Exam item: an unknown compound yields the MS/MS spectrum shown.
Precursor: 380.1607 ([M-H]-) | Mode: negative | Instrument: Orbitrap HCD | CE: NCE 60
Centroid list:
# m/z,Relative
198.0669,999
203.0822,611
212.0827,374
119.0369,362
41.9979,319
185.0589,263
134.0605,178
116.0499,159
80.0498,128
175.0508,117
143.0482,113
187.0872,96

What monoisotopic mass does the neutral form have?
381.1689
Interpreted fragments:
212.0827 C12H10N3O-; 203.0822 C11H11N2O2-; 198.0669 C11H8N3O-; 187.0872 C11H11N2O-; 185.0589 C10H7N3O-; 134.0605 C8H8NO-; 116.0499 C8H6N-; 41.9979 CNO-
What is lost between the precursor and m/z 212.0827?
C9H12O3
Any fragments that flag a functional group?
41.9979 = cyanate
Identify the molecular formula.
C21H23N3O4
What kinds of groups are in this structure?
ester; amide; methoxy; benzene ring; pyridine
Q: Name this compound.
EiM08-20111
Which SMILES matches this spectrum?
COC(=O)C(Cc1ccccc1)NC(=O)c1cc(C(C)C)nc2onc(C)c12
